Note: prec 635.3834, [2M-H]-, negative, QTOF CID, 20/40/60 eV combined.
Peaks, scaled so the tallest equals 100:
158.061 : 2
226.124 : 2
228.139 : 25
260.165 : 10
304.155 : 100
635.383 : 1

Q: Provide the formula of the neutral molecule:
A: C18H26N2O3
Q: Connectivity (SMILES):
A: CCOc1ccccc1C(CC(=O)N1CCCCC1)NC(C)=O
